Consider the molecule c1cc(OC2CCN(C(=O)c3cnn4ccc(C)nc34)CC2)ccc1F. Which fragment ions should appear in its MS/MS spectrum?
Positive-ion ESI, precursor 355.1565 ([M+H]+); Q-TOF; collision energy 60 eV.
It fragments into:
-----
m/z 78.0346 (6)
m/z 105.0455 (21)
m/z 132.0561 (25) "C7H6N3+"
m/z 160.0510 (100) "C8H6N3O+"
-----
